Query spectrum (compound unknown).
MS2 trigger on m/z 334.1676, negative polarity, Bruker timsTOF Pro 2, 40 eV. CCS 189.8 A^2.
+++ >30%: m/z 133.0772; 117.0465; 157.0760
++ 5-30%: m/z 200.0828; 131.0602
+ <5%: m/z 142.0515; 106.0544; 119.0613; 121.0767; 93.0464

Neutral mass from [M-H]-: 334.1676 + 1.0073 = 335.1749 Da.
Accurate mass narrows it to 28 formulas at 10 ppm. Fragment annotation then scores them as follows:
C19H21N5O +0.8 ppm, 98%
C16H22FN5O2 -2.6 ppm, 98%
C17H26N3O2P -4.1 ppm, 98%
Result: C19H21N5O (+0.8 ppm, RDBE 12). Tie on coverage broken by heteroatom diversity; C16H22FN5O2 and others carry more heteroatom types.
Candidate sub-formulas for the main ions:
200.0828 C11H10N3O-, loss of C8H10N2
157.0760 C10H9N2-, loss of C9H11N3O
142.0515 C9H6N2-, loss of C10H14N3O
133.0772 C8H9N2-, loss of C11H11N3O
131.0602 C8H7N2-, loss of C11H13N3O
117.0465 C7H5N2-, loss of C12H15N3O
Fragment-to-structure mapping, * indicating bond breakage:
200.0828 *N(*)C(=O)c1ccc(-n2nccc2C)cc1
157.0760 *c1ccc(-n2nccc2C)cc1
142.0515 *c1ccc(-n2nccc2*)cc1
133.0772 *CCCCC(*)c1ncc[nH]1
Answer: C19H21N5O, Cc1ccnn1-c1ccc(C(=O)N2CCCCC2c2ncc[nH]2)cc1
